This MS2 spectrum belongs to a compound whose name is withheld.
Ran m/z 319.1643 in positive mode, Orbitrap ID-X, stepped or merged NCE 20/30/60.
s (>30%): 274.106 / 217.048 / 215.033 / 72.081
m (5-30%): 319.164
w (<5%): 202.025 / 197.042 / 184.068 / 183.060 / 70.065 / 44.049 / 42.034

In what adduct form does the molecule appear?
[M+H]+
Any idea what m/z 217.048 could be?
C13H10FS+
Formula:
C18H23FN2S
Name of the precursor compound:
N~1~-{2-[(2-fluorophenyl)sulfanyl]benzyl}-N~1~,N~2~,N~2~-trimethyl-1,2-ethanediamine
SMILES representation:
c1(CN(C)CCN(C)C)ccccc1Sc1ccccc1F
